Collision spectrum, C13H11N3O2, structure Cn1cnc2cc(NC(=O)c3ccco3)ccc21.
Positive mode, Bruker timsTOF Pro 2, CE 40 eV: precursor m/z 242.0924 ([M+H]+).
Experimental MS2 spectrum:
m/z	intensidad	asignación
174.0667	1000	C9H8N3O+
147.0795	554
95.0129	449	C5H3O2+
146.0717	263	C8H8N3+
132.0573	229	C7H6N3+
149.0715	226
242.0931	212	C13H12N3O2+
133.0400	193
